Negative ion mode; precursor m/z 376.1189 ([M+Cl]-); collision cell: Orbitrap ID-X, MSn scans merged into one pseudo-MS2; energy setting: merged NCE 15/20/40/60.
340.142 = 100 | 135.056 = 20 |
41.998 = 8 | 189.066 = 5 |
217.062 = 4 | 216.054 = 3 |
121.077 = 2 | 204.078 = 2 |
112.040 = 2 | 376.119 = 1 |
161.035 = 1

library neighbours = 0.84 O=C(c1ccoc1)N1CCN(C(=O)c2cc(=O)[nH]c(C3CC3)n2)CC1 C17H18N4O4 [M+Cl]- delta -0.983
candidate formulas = C12H22F3N5OS (-0.6 ppm), C17H19N5O3 (+2.1 ppm), C14H26ClF2N3S (-2.7 ppm), C11H21F2N5O5 (-4.6 ppm); 20 CHNOPSFCl formulas within 5 ppm
formula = C17H19N5O3
fragments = 340.142 C17H18N5O3-, 217.062 C11H9N2O3-, 189.066 C10H9N2O2-, 135.056 C7H7N2O-, 41.998 CNO-
neutral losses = ClH (hydrogen chloride) to 340.142
diagnostic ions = 41.998 = cyanate
rdbe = 11
smiles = O=C(N)c1cccc(NC(=O)C2CC(=O)N(C)C2c2ccnn2C)c1
